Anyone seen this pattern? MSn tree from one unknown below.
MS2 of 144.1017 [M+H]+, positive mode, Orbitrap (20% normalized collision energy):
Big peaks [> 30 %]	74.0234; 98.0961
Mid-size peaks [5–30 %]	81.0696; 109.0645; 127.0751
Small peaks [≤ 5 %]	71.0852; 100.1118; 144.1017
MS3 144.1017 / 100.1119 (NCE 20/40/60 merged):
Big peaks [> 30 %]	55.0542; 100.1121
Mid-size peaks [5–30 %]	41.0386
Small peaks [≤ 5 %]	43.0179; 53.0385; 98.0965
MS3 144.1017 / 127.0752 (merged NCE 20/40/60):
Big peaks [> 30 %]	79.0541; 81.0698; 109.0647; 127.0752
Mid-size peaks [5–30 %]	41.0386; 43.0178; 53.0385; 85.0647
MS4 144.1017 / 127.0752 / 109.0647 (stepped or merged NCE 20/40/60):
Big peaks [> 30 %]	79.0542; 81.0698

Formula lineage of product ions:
C7H14NO2+, minus CO2 gives C6H14N+
C7H14NO2+, minus H3N gives C7H11O2+, minus H2O gives C7H9O+
Formula	C7H13NO2
Name	C7H13NO2
Smiles	CC(C1CC1)C(N)C(=O)O
Reported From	Amanita castanopsidis
